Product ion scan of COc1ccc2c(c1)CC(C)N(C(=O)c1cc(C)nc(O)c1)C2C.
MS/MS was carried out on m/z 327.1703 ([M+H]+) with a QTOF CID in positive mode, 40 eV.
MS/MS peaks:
(92.0498 24) / (108.0449 16) / (110.0604 100) / (121.0654 12) / (136.0397 17) / (151.0871 36) / (179.0822 48) / (190.1231 37)
CCS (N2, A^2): 187.5
